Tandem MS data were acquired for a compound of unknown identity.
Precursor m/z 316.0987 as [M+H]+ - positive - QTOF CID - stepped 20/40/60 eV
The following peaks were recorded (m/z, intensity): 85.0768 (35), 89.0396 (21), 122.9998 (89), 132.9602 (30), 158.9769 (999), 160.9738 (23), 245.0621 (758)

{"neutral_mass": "315.0905", "formula": "C14H19Cl2N3O", "groups": "tertiary amine, urea, benzene ring, piperazine, aryl chloride", "smiles": "CCNC(=O)N1CCN(Cc2ccc(Cl)c(Cl)c2)CC1"}
